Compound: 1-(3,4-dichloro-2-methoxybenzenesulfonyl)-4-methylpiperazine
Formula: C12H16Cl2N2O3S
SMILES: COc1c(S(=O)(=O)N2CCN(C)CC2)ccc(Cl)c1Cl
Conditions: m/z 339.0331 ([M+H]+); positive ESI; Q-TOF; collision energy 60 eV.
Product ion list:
70.065 80 C4H8N+
75.023 71
77.038 11 C6H5+
83.060 26 C4H7N2+
84.070 20 C4H8N2+
84.985 15
99.093 67 C5H11N2+
100.099 94 C5H12N2+
111.000 100 C6H4Cl+
112.008 43
140.973 11
140.977 19
144.959 20
159.949 64
190.969 12
